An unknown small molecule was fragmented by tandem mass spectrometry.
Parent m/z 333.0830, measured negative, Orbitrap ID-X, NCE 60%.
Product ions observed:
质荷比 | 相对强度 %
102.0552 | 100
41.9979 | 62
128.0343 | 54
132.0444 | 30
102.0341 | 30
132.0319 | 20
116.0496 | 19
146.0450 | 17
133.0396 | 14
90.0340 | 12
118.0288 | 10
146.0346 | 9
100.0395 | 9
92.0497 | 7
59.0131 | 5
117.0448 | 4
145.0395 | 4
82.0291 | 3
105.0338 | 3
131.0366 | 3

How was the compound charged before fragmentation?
[M-H]-
Top-ranked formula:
C14H14N4O6
Any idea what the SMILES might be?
O=C(O)CCC(NC(=O)Cn1nnc2ccccc2c1=O)C(=O)O
